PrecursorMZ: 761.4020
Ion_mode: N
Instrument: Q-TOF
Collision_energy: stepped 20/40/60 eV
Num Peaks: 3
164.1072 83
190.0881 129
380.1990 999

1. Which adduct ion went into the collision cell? [2M-H]-
2. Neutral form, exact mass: 381.2052
3. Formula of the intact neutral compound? C22H27N3O3
4. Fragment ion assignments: 380.1990 C22H26N3O3-, 190.0881 C11H12NO2-, 164.1072 C10H14NO-
5. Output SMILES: CC(CCc1ccc(O)cc1)NC(=O)NCc1ccc(N2CCCC2=O)cc1
6. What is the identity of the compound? 3-[4-(4-hydroxyphenyl)butan-2-yl]-1-{[4-(2-oxopyrrolidin-1-yl)phenyl]methyl}urea
